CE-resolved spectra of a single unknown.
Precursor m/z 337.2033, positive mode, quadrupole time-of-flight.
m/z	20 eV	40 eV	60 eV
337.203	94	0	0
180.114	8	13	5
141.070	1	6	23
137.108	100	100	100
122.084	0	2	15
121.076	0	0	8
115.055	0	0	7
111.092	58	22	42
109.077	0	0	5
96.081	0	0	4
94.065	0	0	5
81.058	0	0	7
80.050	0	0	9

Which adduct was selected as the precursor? [M+H]+
Elemental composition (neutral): C20H24N4O
Give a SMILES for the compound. C(NC(=O)NC(C)c1c(C)nn(C)c1C)c1cccc2ccccc12
